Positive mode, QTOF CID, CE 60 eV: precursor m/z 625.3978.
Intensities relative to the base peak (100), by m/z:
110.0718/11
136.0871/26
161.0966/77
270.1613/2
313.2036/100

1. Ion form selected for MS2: [2M+H]+
2. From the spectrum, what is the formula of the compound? C18H24N4O
3. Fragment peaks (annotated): 313.2036 C18H25N4O+; 161.0966 C11H13O+; 136.0871 C7H10N3+
4. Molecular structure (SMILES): N(C(=O)c1ccc(C(C)(C)C)cc1)C(C)c1nnc2n1CCC2
